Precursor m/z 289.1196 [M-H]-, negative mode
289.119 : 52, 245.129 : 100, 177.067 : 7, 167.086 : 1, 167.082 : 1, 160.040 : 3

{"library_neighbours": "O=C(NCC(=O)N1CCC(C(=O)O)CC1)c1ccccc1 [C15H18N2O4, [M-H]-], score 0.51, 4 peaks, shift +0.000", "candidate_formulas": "C15H18N2O4 (+0.8 ppm), C13H20F2N2OS (+1.5 ppm), C15H21ClF2O (+6.8 ppm); 27 CHNOPSFCl formulas within 10 ppm", "formula": "C15H18N2O4", "precursor_ion": "C15H17N2O4-", "groups": "carboxylic acid, amide, benzene ring, piperidine", "smiles": "O=C(O)c1ccc(C(=O)NCC(=O)N2CCCCC2)cc1", "instrument": "Bruker timsTOF Pro 2", "collision_energy": "20 eV", "ccs": "249.9"}
